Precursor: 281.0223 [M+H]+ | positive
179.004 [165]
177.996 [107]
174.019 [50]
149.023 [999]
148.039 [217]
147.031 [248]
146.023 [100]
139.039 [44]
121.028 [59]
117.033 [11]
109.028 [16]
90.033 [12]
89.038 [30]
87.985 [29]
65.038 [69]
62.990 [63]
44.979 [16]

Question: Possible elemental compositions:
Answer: C10H10ClFO6 (+0.1 ppm), C11H8N2O5S (-1.3 ppm), C11H5F5O3 (-3.1 ppm), C6H11F3N2O3S2 (-4.6 ppm), C11H6ClFN4O2 (-4.7 ppm); 33 CHNOPSFCl formulas within 5 ppm
Question: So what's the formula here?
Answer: C11H8N2O5S
Question: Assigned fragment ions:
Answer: 174.019 C9H4NO3+, 121.028 C7H5O2+, 65.038 C5H5+, 62.990 CH3OS+
Question: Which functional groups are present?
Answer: carboxylic acid; thioether; benzene ring
Question: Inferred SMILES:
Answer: C1Oc2ccc(-c3nnc(SCC(=O)O)o3)cc2O1
Question: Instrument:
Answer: Orbitrap ID-X
Question: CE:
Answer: NCE 60
